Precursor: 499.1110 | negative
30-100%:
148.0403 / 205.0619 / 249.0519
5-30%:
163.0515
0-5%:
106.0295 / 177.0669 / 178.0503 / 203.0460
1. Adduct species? [2M-H]-
2. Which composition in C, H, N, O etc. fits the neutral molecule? C11H10N2O5
3. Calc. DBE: 8
4. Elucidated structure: O=C(O)CNC(=O)c1ccc2c(c1)NC(=O)CO2
5. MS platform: Bruker timsTOF Pro 2
6. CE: 40 eV
7. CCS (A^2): 214.9
